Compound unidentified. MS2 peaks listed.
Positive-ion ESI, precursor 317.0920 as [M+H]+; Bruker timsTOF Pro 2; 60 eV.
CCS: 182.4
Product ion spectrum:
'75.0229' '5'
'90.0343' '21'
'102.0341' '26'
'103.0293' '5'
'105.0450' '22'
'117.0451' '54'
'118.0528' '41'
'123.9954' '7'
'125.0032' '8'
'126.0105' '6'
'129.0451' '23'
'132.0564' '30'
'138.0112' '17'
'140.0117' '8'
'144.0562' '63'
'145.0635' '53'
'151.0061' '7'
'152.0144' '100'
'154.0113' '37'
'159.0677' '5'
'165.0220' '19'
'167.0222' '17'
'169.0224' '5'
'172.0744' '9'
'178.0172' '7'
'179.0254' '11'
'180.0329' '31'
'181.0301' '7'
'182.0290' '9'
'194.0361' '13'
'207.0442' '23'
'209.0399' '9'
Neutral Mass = 316.0839
Precursor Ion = C14H14ClN6O+
Fragments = 180.0329 C8H7ClN3+, 144.0562 C8H6N3+, 102.0341 C7H4N+
Formula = C14H13ClN6O
Rdbe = 11
Groups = aniline nitrogen; benzene ring; aryl chloride
Smiles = C1CC1c1nc(CNc2ccc(-n3cncn3)c(Cl)c2)no1
Name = 3-chloro-N-[(5-cyclopropyl-1,2,4-oxadiazol-3-yl)methyl]-4-(1H-1,2,4-triazol-1-yl)aniline
